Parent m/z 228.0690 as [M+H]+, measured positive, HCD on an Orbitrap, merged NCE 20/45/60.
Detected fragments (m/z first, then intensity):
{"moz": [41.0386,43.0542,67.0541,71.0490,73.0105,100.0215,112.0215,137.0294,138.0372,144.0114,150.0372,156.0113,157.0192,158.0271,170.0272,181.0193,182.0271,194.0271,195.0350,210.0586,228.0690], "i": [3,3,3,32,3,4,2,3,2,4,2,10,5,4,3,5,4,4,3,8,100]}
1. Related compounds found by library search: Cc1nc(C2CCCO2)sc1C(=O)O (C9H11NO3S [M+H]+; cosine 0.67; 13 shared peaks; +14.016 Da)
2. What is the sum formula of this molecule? C10H13NO3S
3. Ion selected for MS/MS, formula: C10H14NO3S+
4. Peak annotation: 210.0586 C10H12NO2S+, 194.0271 C9H8NO2S+, 182.0271 C8H8NO2S+, 181.0193 C8H7NO2S+, 158.0271 C6H8NO2S+, 157.0192 C6H7NO2S+, 156.0113 C6H6NO2S+, 71.0490 C4H7O+
5. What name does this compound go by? 4-methyl-2-(oxan-3-yl)-1,3-thiazole-5-carboxylic acid
6. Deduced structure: Cc1nc(C2CCCOC2)sc1C(=O)O
